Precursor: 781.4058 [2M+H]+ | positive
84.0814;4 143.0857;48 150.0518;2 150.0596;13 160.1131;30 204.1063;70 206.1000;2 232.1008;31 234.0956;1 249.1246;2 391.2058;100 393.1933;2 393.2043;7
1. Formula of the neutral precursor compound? C21H30N2O3S
2. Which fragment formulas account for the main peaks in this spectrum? 232.1008 C10H18NO3S+; 204.1063 C9H18NO2S+; 160.1131 C11H14N+; 150.0596 C5H12NO2S+; 143.0857 C11H11+
3. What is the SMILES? CCCCS(=O)(=O)N1CCC(C(=O)N2CC3CCC2c2ccccc23)CC1
4. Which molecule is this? (1S,8S)-9-[1-(butane-1-sulfonyl)piperidine-4-carbonyl]-9-azatricyclo[6.2.2.0,2,7]dodeca-2,4,6-triene
5. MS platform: Bruker timsTOF Pro 2
6. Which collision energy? 60 eV
7. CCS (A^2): 288.2
